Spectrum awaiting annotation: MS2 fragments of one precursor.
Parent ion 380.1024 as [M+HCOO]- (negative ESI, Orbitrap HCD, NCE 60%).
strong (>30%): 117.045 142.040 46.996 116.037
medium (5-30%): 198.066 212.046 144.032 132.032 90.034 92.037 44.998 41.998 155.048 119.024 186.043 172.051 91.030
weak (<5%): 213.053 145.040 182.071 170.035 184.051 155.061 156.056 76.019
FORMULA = C14H17N5O3S
GROUPS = ester; amide; methoxy; thioether; benzene ring
SMILES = COC(=O)C(CCSC)NC(=O)c1ccc(-n2cnnn2)cc1
